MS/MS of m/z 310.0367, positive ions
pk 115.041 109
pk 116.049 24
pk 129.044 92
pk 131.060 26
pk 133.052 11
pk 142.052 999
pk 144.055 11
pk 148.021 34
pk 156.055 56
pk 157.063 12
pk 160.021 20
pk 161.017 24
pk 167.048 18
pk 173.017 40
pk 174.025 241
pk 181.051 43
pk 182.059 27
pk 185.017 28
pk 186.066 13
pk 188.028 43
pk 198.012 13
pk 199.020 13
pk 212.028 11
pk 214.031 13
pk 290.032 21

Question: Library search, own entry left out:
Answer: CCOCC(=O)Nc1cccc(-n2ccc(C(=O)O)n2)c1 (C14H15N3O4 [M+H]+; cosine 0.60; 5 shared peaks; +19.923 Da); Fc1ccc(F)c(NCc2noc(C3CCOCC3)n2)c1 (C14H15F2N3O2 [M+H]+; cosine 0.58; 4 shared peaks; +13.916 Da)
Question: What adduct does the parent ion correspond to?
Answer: [M+H]+
Question: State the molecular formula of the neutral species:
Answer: C12H6F3N5S
Question: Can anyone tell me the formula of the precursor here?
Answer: C12H7F3N5S+
Question: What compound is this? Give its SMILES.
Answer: c12nnc(C(F)(F)F)n1nc(-c1c[nH]c3ccccc13)s2
Question: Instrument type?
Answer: Orbitrap ID-X
Question: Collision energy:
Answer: NCE 60
